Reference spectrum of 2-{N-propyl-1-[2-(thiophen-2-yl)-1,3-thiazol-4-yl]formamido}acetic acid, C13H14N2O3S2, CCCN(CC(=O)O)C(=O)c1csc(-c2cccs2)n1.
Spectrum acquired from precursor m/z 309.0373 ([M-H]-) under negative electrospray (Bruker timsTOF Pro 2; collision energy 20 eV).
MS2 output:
[156.049,81]
[181.044,9] C8H9N2OS-
[221.993,5] C9H6N2OS2-
[236.006,4]
[265.048,100] C12H13N2OS2-
[291.027,7] C13H11N2O2S2-
[309.038,31] C13H13N2O3S2-
CCS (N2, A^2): 177.2
